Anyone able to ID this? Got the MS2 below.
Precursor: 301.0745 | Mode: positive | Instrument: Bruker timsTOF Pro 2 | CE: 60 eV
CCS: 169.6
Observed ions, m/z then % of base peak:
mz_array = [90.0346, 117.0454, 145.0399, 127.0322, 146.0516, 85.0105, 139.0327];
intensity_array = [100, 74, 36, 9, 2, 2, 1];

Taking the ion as [M+H]+, the neutral mass is 301.0745 - 1.0073 = 300.0672 Da.
Taking C14H12N4O2S from the 55 candidates at 10 ppm (-2.9 ppm error, RDBE 11).
Assigned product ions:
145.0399 C8H5N2O+, loss of C6H8N2OS
127.0322 C5H7N2S+, loss of C9H6N2O2
117.0454 C7H5N2+, loss of C7H8N2O2S
Identified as N-{4H,6H,7H-pyrano[4,3-d][1,3]thiazol-2-yl}-1H-indazole-7-carboxamide (C14H12N4O2S); SMILES: O=C(Nc1nc2c(s1)COCC2)c1cccc2cn[nH]c12
